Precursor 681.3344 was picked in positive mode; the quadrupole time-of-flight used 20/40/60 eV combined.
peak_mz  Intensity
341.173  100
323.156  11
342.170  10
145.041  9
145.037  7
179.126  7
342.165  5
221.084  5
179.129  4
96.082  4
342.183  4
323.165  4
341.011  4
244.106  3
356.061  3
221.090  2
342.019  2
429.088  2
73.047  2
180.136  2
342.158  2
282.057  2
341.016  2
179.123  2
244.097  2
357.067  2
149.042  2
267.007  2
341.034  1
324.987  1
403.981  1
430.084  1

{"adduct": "[2M+H]+", "neutral_mass": "340.1648", "formula": "C17H20N6O2", "fragments": "341.173 C17H21N6O2+, 179.129 C9H15N4+, 145.041 C8H5N2O+", "rdbe": "11", "smiles": "Cn1cnnc1CC1(O)CCCN(C(=O)c2cccc3cn[nH]c23)C1"}
